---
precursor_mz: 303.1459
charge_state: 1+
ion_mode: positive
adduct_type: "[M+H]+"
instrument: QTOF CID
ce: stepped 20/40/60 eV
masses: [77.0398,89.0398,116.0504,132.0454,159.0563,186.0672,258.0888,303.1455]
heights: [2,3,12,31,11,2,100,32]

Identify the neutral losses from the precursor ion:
C2H7N (dimethylamine or ethylamine) to 258.0888
Anyone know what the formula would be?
C15H18N4O3
Proposed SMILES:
CN(C)Cc1ccc(-c2noc(C3CCOC(=O)N3)n2)cc1
